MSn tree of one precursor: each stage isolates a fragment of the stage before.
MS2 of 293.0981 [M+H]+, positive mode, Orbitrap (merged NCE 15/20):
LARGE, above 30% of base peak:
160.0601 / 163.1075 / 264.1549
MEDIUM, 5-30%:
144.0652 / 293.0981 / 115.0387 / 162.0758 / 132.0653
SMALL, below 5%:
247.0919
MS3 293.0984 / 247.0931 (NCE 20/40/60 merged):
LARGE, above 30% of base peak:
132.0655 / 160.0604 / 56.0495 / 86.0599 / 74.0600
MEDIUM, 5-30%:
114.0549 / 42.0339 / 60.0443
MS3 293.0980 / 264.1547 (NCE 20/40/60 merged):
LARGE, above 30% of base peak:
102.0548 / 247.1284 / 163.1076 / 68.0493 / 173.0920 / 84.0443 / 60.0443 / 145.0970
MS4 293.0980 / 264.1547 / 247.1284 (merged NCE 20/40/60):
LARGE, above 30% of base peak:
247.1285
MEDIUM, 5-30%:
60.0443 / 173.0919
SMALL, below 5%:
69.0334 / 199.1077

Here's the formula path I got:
C10H17N2O8+, minus CH2O2 gives C9H15N2O6+
- Chemical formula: C10H16N2O8
- Class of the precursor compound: Organic acids and derivatives > Carboxylic acids and derivatives > Tetracarboxylic acids and derivatives
- Annotation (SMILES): O=C(O)CN(CCN(CC(=O)O)CC(=O)O)CC(=O)O
- Proposed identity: EDTA
